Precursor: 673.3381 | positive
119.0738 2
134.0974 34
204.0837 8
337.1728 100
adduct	[2M+H]+
neutral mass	336.1649
formula	C18H22F2N2O2
smiles	CCc1ccccc1N1CC(C(=O)N2CC(CC(F)F)C2)CC1=O
name	4-[3-(2,2-difluoroethyl)azetidine-1-carbonyl]-1-(2-ethylphenyl)pyrrolidin-2-one
instrument	Bruker timsTOF Pro 2
collision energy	20/40/60 eV combined
ccs	257.7
